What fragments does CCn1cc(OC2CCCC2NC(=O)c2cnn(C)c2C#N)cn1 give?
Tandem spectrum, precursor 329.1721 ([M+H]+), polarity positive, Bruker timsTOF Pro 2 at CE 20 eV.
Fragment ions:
**Minor (up to 5%)** 179.1184
**Moderate (5 to 30%)** 113.0718,151.0620
**Major (over 30%)** 134.0357,217.1093,329.1734
